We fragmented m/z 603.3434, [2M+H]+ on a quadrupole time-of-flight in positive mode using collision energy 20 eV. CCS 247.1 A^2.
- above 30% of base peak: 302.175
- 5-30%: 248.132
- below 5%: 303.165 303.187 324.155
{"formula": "C18H23NO3", "fragments": "302.175 C18H24NO3+", "groups": "amide, benzene ring, pyrrolidine", "smiles": "C1CC1COc1ccccc1C(=O)N1CCC2(CCOC2)C1"}
